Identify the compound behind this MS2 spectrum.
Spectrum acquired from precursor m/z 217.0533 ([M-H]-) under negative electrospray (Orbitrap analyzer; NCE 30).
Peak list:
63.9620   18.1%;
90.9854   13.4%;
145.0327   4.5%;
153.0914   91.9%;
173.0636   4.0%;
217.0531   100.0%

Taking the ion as [M-H]-, the neutral mass is 217.0533 + 1.0073 = 218.0606 Da.
Tolerance 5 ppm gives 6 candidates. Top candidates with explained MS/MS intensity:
C10H7FN4O +0.9 ppm, 3%
C6H12F2O6 +1.8 ppm, 0%
C9H14O4S -3.2 ppm, 100%
C7H8F2N4O2 -4.4 ppm, 6%
Unlike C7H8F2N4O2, C9H14O4S can explain m/z 153.0914, namely as C9H13O2-.
Formula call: C9H14O4S | -3.2 ppm | RDBE 3
Fragment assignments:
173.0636 C8H13O2S-, loss of carbon dioxide (CO2)
153.0914 C9H13O2-, loss of sulfur dioxide (O2S)
145.0327 C6H9O2S-, loss of C3H4O2
90.9854 C2H3O2S-, loss of C7H10O2
63.9620 O2S-, loss of C9H13O2
Substructure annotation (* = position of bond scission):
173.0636 *C1(C)CC2CCC(C1)S2(=O)=O
153.0914 *C1CCC(*)CC(C)(C(=O)O)C1
145.0327 *CC1CCC(C*)S1(=O)=O
In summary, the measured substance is CC1(C(=O)O)CC2CCC(C1)S2(=O)=O, of composition C9H14O4S.
